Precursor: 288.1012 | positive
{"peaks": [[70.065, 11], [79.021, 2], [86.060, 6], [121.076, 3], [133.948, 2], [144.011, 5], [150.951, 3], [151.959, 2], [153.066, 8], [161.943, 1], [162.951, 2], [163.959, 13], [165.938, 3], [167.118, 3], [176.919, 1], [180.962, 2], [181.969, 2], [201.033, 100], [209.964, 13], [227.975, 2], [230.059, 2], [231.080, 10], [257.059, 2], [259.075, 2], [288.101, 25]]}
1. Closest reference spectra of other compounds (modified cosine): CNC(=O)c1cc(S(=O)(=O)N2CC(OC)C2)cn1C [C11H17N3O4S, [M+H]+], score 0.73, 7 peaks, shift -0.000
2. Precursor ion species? [M+H]+
3. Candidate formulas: C11H17N3O4S (-0.2 ppm), C9H19F2N3OS2 (+0.6 ppm), C11H23ClFNS2 (-1.8 ppm), C11H15ClFN5O (-3.5 ppm), C8H18FN3O5S (-4.2 ppm); 17 CHNOPSFCl formulas within 5 ppm
4. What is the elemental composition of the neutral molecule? C11H17N3O4S
5. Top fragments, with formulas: 231.080 C9H15N2O3S+, 201.033 C7H9N2O3S+, 144.011 C5H6NO2S+, 86.060 C4H8NO+, 70.065 C4H8N+
6. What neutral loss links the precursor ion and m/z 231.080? C2H3NO
7. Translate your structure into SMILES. CNC(=O)c1cc(S(=O)(=O)N2CC(CO)C2)cn1C
8. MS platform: Orbitrap ID-X
9. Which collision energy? NCE 20
